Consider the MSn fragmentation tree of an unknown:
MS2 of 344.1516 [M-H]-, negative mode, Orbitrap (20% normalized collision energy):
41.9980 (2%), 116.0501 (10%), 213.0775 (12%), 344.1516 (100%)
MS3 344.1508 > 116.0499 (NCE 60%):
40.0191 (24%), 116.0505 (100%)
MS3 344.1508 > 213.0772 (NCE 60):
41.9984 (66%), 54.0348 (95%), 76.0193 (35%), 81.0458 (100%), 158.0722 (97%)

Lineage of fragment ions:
C20H18N5O- -(C12H12N4O)-> C8H6N-
C20H18N5O- -(C9H9N)-> C11H9N4O-
Question: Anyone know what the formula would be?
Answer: C20H19N5O
Question: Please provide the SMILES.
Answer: Cn1nccc1-c1ccc(CNC(=O)Cn2ccc3ccccc32)cn1
